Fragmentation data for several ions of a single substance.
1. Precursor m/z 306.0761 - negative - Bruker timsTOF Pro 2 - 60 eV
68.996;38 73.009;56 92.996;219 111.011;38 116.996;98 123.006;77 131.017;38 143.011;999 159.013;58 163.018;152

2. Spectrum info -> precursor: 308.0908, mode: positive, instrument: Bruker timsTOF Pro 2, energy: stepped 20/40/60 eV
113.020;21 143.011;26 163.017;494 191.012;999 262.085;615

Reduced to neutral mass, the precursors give 307.0834 from 306.0761 as [M-H]-; 307.0835 from 308.0908 as [M+H]+.
Question: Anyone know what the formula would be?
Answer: C13H13F4NO3
Question: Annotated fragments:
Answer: from the [M+H]+ precursor, 262.085 C12H12F4NO+, 163.017 C7H3F4+
Question: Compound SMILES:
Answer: CC(C)C(NC(=O)c1cccc(C(F)(F)F)c1F)C(=O)O
